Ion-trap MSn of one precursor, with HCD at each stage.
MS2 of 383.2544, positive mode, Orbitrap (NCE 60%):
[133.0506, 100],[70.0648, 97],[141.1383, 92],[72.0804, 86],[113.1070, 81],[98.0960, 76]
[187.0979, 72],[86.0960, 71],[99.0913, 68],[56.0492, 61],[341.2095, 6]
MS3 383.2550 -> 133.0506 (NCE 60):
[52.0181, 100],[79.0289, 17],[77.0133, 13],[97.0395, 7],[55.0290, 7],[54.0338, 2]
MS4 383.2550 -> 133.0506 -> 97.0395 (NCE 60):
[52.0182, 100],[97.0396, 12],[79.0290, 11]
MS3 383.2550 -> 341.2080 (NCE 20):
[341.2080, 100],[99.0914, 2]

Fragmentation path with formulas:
C21H31N6O+ -(C15H26N2O)-> C6H5N4+
C21H31N6O+ -(C3H6)-> C18H25N6O+
ADDUCT: [M+H]+
FORMULA: C21H30N6O
SMILES: CC(C)N1CCN(CC#CCOC2CCN(c3nccnc3C#N)CC2)CC1
